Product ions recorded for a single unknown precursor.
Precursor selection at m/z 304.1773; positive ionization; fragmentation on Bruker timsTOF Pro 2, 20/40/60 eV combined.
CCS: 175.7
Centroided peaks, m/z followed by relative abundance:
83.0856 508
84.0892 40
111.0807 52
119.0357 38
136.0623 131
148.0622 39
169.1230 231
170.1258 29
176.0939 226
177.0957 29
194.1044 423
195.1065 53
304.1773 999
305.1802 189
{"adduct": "[M+H]+", "formula": "C15H21N5O2", "rdbe": "8", "groups": "ester; aniline nitrogen; imidazole; pyrimidine", "smiles": "Nc1ncnc2c1ncn2CCCOC(=O)C1CCCCC1"}
